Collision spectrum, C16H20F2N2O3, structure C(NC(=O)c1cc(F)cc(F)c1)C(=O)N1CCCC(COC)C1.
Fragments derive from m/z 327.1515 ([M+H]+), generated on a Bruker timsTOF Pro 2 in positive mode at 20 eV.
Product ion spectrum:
strong (>30%): 130.1232 [C7H16NO+]
medium (5-30%): 170.0415 [C8H6F2NO+] 198.0364 [C9H6F2NO2+] 327.1520 [C16H21F2N2O3+]
weak (<5%): 98.0966 [C6H12N+] 141.0147 [C7H3F2O+] 309.1412 [C16H19F2N2O2+]
CCS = 173.7
